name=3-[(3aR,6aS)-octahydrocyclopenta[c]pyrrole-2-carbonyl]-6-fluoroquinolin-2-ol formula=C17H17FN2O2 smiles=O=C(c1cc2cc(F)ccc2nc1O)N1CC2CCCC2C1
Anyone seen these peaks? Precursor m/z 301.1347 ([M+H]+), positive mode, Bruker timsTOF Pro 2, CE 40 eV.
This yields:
112.1126[0.06] (C7H14N+)
134.0404[0.24] (C8H5FN+)
146.0405[0.08] (C9H5FN+)
162.0356[0.06] (C9H5FNO+)
190.0304[1.00] (C10H5FNO2+)
208.0409[0.03]
CCS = 169.2
